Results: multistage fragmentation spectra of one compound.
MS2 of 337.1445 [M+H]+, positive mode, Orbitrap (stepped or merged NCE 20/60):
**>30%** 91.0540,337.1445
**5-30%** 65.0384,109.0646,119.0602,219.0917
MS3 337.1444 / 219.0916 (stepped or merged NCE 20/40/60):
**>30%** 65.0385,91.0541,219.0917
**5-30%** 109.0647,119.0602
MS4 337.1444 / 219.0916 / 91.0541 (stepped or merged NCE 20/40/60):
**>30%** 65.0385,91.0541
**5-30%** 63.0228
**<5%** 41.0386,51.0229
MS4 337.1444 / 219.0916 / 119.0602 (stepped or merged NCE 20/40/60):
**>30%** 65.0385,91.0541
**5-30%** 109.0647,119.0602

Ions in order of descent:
C22H17N4+, minus C7H6N2 gives C15H11N2+, minus C8H4N2 gives C7H7+
C22H17N4+, minus C7H6N2 gives C15H11N2+, minus C8H4 gives C7H7N2+
Formula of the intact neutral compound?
C22H16N4
Enter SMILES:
Cc1ccc(-c2nnc(-n3cnc4ccccc43)c3ccccc23)cc1
